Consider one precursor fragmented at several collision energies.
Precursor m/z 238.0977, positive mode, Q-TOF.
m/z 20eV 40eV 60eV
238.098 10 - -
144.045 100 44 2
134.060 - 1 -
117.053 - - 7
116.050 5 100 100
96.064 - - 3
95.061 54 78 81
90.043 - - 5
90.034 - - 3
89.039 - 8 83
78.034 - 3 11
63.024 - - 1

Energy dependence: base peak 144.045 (C9H6NO+) at low CE -> 116.050 (C8H6N+) at high CE.
ADDUCT: [M+H]+
FRAGMENTS: 144.045 C9H6NO+, 116.050 C8H6N+, 95.061 C5H7N2+, 78.034 C5H4N+
FORMULA: C14H11N3O
SMILES: O=C(Nc1ccncc1)c1cccc2cc[nH]c12
NAME: N-(pyridin-4-yl)-1H-indole-7-carboxamide
